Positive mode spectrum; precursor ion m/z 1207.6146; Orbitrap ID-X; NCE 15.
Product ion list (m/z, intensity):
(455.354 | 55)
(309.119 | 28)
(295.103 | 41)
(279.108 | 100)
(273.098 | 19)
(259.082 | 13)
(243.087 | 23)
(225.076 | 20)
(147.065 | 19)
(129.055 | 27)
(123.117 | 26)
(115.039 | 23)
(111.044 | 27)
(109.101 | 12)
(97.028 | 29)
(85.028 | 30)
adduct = [M+H]+
formula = C58H94O26
smiles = CC(C)=CC1CC(C)(O)C2C3CCC4C5(C)CCC(OC6OCC(O)C(OC7OC(COC8OC(CO)C(O)C(O)C8O)C(O)C(O)C7OC7OCC(O)C(O)C7O)C6OC6OC(C)C(O)C(O)C6O)C(C)(C)C5CCC4(C)C34COC2(C4)O1
name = Jujuboside A
main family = Rhamnaceae
